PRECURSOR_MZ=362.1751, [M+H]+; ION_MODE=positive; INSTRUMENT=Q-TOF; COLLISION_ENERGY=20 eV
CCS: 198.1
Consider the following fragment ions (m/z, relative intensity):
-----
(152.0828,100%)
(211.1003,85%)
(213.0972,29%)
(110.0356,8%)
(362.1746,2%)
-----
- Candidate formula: C18H24ClN5O
- What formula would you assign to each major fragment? 211.1003 C11H16ClN2+; 110.0356 C4H4N3O+
- Unsaturation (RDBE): 9
- Give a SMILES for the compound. CC(C)n1ccc(NC(=O)N2CCN(Cc3ccc(Cl)cc3)CC2)n1
